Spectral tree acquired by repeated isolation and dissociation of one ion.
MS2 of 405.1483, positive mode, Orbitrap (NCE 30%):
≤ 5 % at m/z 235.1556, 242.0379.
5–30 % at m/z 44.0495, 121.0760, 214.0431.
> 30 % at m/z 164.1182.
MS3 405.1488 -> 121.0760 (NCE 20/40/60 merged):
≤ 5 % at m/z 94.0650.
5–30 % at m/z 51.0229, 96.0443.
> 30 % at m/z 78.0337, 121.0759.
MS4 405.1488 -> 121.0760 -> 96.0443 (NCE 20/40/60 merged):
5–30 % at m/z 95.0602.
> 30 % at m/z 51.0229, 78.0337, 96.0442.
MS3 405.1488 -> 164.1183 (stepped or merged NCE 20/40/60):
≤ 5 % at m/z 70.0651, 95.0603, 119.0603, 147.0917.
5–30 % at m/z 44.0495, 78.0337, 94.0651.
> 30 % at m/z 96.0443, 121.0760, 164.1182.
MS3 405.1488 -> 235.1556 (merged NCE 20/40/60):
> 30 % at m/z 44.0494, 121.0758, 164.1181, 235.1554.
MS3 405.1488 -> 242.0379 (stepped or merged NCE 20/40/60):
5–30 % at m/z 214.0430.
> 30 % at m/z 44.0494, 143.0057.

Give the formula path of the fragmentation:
C20H23ClFN4O2+ -(C13H14ClFN2O2)-> C7H9N2+
C20H23ClFN4O2+ -(C11H9ClFNO2)-> C9H14N3+
C20H23ClFN4O2+ -(C8H4ClFO)-> C12H19N4O+
C20H23ClFN4O2+ -(C9H13N3)-> C11H10ClFNO2+
Precursor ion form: [M+H]+
So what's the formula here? C20H22ClFN4O2
Identity: 2-(2-CHLORO-6-FLUOROPHENYL)-N-{1-OXO-1-[4-(PYRIDIN-2-YL)PIPERAZIN-1-YL]PROPAN-2-YL}ACETAMIDE
Proposed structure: CC(NC(=O)Cc1c(F)cccc1Cl)C(=O)N1CCN(c2ccccn2)CC1
